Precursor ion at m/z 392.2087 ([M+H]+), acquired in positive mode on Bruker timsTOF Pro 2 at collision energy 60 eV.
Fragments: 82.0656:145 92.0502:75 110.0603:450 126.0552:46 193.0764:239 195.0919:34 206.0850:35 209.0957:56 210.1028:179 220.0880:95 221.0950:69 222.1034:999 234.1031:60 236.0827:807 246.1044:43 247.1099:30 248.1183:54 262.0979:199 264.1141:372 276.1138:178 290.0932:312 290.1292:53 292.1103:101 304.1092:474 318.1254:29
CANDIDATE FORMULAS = C19H34FNO2S2 (-0.2 ppm), C22H25N5O2 (+1.5 ppm), C21H29NO6 (+4.9 ppm); 64 CHNOPSFCl formulas within 10 ppm
FORMULA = C22H25N5O2
SMILES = CN(C)CCN1CC(C(=O)Nc2cccc(-c3nc4ccccc4[nH]3)c2)CC1=O
